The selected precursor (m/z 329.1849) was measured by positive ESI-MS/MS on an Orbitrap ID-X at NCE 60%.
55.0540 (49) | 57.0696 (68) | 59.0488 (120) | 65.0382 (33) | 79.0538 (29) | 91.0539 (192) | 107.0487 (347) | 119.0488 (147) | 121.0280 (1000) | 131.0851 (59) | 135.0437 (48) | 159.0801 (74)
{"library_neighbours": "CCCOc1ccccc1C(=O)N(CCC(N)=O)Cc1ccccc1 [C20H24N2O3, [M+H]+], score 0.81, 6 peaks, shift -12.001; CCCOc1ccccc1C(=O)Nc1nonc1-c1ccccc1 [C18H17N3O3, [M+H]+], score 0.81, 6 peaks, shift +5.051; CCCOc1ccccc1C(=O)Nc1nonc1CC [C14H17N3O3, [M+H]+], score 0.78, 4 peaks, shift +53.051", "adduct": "[M+H]+", "formula": "C19H24N2O3", "smiles": "CCCCOc1ccccc1C(=O)Nc1onc2c1CC(C)CC2"}
